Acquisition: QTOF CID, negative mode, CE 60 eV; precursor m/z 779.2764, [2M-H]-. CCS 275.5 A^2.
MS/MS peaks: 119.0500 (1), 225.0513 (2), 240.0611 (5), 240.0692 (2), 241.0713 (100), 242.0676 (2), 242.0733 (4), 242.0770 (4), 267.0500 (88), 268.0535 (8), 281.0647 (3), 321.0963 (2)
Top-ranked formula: C18H17F3N6O. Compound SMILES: C#CCCC1(CCC(=O)Nc2cc(-c3n[nH]c(C)n3)cc(C(F)(F)F)c2)N=N1.
